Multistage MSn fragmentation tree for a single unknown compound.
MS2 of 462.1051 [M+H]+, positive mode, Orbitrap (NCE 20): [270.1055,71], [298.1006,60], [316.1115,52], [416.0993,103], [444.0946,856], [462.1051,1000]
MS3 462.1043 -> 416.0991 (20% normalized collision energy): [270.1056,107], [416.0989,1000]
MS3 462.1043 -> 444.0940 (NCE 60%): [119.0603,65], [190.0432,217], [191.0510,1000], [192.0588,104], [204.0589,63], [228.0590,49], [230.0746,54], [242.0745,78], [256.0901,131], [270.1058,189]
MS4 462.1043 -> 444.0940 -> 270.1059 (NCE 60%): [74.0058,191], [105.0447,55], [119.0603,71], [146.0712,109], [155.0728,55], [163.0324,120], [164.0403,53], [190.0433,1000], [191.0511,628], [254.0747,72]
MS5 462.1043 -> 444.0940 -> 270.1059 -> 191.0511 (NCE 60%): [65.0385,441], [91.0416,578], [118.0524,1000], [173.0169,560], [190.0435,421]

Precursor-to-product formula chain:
C22H22ClFN3O3S+ -(CH2O2)-> C21H20ClFN3OS+
C22H22ClFN3O3S+ -(H2O)-> C22H20ClFN3O2S+ -(C7H4ClFO2)-> C15H16N3S+ -(C6H7)-> C9H9N3S+
Formula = C22H21ClFN3O3S
Smiles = O=C(O)C1(Cc2cccc(Nc3nccs3)n2)CCC(Oc2cccc(Cl)c2F)CC1
